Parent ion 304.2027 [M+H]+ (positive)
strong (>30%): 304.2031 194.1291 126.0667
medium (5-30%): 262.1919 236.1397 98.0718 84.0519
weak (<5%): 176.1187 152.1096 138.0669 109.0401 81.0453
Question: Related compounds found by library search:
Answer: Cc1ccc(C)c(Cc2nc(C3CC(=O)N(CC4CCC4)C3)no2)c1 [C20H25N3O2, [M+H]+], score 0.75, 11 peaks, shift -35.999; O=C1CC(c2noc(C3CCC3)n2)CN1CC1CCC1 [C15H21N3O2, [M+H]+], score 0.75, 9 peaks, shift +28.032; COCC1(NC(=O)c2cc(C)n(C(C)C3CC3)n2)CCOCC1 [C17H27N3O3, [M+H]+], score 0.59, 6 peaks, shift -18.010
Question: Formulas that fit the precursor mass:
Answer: C14H26FN3O3 (-1.3 ppm), C17H25N3O2 (+2.5 ppm), C12H25F4N3O (+6.8 ppm), C10H22FN9O (+7.5 ppm), C12H23F2N7 (-9.5 ppm); 10 CHNOPSFCl formulas within 10 ppm
Question: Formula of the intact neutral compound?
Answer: C17H25N3O2
Question: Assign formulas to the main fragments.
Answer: 262.1919 C15H24N3O+, 194.1291 C10H16N3O+, 126.0667 C5H8N3O+
Question: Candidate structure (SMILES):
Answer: C1CCC1CN1CC(c2noc(CCC3CCC3)n2)CC1=O
Question: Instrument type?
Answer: Bruker timsTOF Pro 2
Question: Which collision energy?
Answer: stepped 20/40/60 eV
Question: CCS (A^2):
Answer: 181.9
